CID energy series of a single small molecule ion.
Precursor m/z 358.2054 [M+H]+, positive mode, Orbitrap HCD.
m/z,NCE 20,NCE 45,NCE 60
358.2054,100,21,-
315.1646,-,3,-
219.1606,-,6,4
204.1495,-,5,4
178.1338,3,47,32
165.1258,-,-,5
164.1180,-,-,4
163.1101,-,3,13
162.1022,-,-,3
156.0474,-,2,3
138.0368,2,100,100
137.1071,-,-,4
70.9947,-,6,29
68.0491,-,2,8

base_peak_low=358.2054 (C19H28N5S+); base_peak_high=138.0368 (C7H8NS+)
{"formula": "C19H27N5S", "smiles": "CC(C)(C)c1cc(N2CCN(Cc3csc(C4CC4)n3)CC2)ncn1"}
